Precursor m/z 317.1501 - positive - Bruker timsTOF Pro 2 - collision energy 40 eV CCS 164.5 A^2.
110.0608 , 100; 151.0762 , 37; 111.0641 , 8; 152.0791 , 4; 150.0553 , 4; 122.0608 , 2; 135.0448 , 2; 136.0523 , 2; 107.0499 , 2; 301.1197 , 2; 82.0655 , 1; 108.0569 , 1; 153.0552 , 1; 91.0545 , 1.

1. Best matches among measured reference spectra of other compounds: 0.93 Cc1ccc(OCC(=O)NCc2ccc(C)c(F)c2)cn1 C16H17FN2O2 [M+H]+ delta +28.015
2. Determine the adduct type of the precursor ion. [M+H]+
3. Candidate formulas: C17H20N2O4 (+1.6 ppm), C9H24N4O6S (+3.7 ppm), C15H25FN2S2 (-4.7 ppm), C11H21N6O3P (+4.9 ppm), C15H17FN6O (-6.2 ppm); 46 CHNOPSFCl formulas within 10 ppm
4. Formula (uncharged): C17H20N2O4
5. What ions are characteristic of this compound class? 107.0499 = hydroxybenzyl
6. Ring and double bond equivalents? 9
7. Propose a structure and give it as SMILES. COc1ccc(CNC(=O)COc2ccc(C)nc2)cc1OC
8. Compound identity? N-[(3,4-dimethoxyphenyl)methyl]-2-[(6-methylpyridin-3-yl)oxy]acetamide
